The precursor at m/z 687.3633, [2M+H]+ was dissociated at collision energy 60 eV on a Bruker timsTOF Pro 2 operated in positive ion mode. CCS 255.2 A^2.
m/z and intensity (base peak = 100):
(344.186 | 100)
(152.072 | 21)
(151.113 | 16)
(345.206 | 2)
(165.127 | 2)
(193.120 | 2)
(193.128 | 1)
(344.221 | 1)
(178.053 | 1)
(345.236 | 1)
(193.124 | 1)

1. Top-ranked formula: C20H25NO4
2. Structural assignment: O=C(CC12CC3CC(CC(O)(C3)C1)C2)Nc1cccc2c1OCCO2
